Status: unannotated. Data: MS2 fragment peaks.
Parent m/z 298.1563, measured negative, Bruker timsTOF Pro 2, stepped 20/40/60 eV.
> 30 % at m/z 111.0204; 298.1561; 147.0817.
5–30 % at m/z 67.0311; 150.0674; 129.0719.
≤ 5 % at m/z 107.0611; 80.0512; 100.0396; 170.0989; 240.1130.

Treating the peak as [M-H]- leaves a neutral of 298.1563 + 1.0073 = 299.1636 Da.
10 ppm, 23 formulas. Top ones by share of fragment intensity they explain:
C9H23ClFN7O -0.3 ppm, 91%
C17H21N3O2 +0.7 ppm, 100%
C14H22FN3O3 -3.2 ppm, 99%
C15H26NO3P -4.9 ppm, 97%
Preferred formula C17H21N3O2 -- +0.7 ppm, RDBE 9, strongest fragment support.
Given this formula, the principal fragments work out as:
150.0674 C7H8N3O-, loss of C10H12O
147.0817 C10H11O-, loss of C7H9N3O
129.0719 C10H9-, loss of C7H11N3O2
80.0512 C5H6N-, loss of C12H14N2O2
67.0311 C3H3N2-, loss of C14H17NO2
Cleaved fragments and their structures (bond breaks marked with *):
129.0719 *CC(*)c1cc(C)ccc1C
67.0311 *c1cc[nH]n1
Result: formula C17H21N3O2, SMILES Cc1ccc(C)c(C2CN(C(=O)c3cc[nH]n3)C(C)CO2)c1
Similar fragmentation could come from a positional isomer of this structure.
